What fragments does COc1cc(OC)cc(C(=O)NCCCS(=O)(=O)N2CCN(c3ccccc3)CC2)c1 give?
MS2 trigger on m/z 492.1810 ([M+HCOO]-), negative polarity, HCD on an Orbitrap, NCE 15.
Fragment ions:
44.9976/61% | 225.0694/9% [C10H13N2O2S-] | 284.0591/12% [C12H14NO5S-] | 446.1758/100% [C22H28N3O5S-] | 492.1819/5%
